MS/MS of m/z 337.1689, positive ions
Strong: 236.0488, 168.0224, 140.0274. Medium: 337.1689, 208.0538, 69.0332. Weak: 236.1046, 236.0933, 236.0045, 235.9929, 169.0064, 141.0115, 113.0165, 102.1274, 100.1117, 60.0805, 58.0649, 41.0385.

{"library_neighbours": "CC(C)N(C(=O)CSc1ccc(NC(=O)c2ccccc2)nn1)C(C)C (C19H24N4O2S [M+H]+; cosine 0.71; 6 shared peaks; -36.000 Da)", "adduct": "[M+H]+", "formula": "C16H24N4O2S", "precursor_ion": "C16H25N4O2S+", "fragments": "236.0488 C10H10N3O2S+; 208.0538 C9H10N3OS+; 168.0224 C6H6N3OS+; 140.0274 C5H6N3S+; 69.0332 C4H5O+", "smiles": "O=C(CSc1ccc(NC(=O)C2CC2)nn1)N(C(C)C)C(C)C", "instrument": "Orbitrap ID-X", "collision_energy": "NCE 15/20/60 merged"}
